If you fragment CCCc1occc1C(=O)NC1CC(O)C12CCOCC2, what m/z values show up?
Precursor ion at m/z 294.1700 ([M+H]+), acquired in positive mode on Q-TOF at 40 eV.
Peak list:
77.0403;3
79.0547;7
81.0328;5
81.0696;12
91.0551;21
109.0289;18
109.0650;11
119.0501;2
137.0606;100
Collision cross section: 168.2
